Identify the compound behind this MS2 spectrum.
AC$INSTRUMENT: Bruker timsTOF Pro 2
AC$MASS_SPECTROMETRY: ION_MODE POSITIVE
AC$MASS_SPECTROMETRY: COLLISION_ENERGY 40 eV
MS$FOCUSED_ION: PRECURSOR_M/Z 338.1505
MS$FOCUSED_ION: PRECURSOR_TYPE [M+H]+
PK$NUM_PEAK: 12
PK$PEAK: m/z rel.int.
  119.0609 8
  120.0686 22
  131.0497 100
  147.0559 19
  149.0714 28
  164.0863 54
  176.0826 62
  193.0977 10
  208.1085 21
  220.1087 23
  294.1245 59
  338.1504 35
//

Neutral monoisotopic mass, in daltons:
337.1426
Formula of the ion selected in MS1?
C19H20N3O3+
Determine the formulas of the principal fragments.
294.1245 C17H16N3O2+; 176.0826 C9H10N3O+; 131.0497 C9H7O+
The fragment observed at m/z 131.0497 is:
C9H7O+
Empirical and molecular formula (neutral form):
C19H19N3O3
Tentative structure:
O=C(NCc1cc2ccccc2o1)c1ccc(N2CCOCC2)nc1
